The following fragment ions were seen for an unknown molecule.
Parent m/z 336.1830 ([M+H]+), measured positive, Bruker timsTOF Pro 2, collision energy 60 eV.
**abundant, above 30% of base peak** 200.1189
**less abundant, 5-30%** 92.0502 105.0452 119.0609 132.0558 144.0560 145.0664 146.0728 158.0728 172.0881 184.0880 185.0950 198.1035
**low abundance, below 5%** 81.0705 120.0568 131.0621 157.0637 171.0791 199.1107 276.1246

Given [M+H]+, one obtains M = 336.1830 - 1.0073 = 335.1757 Da.
Accurate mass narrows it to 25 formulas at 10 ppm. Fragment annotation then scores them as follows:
C16H22FN5O2 -0.1 ppm, 98%
C17H26N3O2P -1.6 ppm, 98%
C18H26ClN3O -2.1 ppm, 92%
C19H21N5O +3.3 ppm, 98%
C16H25N5OS -6.7 ppm, 96%
Coverage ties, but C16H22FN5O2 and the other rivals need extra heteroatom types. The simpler C19H21N5O is right (+3.3 ppm; RDBE 12).
Formulas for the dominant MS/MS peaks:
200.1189 C12H14N3+, loss of C7H8N2O
184.0880 C11H10N3+, loss of C8H12N2O
172.0881 C10H10N3+, loss of C9H12N2O
158.0728 C9H8N3+, loss of C10H14N2O
92.0502 C6H6N+, loss of C13H16N4O
Substructure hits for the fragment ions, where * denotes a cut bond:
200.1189 *c1cc(C)nc2c1nc1n2CCCCC1
184.0880 *c1cc(*)c2nc3n(c2n1)CCCCC3
92.0502 *Cc1ccncc1
Hence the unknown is c12nc3c(C(=O)NCc4ccncc4)cc(C)nc3n1CCCCC2, corresponding to C19H21N5O.
